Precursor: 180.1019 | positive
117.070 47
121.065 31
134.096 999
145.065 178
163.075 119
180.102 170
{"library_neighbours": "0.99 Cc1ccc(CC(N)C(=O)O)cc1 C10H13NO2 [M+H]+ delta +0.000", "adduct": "[M+H]+", "candidate_formulas": "C10H13NO2 (0.0 ppm), C5H14ClN5 (+4.7 ppm)", "formula": "C10H13NO2", "precursor_ion": "C10H14NO2+", "groups": "carboxylic acid, primary amine, benzene ring", "smiles": "Cc1ccccc1CC(N)C(=O)O", "instrument": "Orbitrap ID-X", "collision_energy": "15% (normalized)"}
